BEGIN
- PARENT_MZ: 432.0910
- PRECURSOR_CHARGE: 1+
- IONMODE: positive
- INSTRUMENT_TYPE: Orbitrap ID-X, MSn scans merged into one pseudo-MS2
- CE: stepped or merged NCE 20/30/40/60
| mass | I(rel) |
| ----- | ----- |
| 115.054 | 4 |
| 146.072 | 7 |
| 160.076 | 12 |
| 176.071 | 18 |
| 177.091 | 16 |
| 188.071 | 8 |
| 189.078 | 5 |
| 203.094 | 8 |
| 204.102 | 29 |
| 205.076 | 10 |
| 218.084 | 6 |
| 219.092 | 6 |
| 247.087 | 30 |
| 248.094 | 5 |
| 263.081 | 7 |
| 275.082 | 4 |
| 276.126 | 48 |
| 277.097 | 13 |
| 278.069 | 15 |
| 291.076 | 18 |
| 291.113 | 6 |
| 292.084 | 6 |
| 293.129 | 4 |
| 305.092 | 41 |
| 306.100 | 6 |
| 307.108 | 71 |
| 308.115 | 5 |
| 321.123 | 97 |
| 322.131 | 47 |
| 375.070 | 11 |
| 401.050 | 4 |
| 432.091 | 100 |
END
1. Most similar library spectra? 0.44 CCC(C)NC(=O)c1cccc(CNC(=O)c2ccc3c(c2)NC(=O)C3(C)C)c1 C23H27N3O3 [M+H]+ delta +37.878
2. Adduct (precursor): [M+H]+
3. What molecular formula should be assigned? C20H22BrN3O3
4. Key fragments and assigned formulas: 322.131 C19H18N2O3+; 321.123 C19H17N2O3+; 307.108 C18H15N2O3+; 305.092 C18H13N2O3+; 291.076 C17H11N2O3+; 276.126 C18H16N2O+; 204.102 C12H14NO2+; 176.071 C10H10NO2+
5. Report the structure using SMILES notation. CNC(=O)N1N=C(c2ccc(Br)cc2)c2cc(OC)c(OC)cc2CC1C
